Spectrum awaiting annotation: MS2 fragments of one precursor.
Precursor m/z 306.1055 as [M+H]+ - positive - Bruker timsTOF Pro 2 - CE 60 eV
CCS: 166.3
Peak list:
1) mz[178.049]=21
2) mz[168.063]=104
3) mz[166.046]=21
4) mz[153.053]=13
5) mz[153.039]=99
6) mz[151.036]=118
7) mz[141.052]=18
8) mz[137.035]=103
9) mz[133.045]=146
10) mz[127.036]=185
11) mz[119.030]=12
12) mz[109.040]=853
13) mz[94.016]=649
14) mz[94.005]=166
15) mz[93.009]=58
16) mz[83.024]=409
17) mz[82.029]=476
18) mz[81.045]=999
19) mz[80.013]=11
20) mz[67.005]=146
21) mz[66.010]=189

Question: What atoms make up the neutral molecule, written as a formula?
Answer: C15H13F2N3O2
Question: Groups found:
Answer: amide, methoxy, benzene ring, aryl fluoride
Question: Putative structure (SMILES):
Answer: COc1ccc(C(=O)N2CCc3c(F)ccc(F)c3C2)nn1
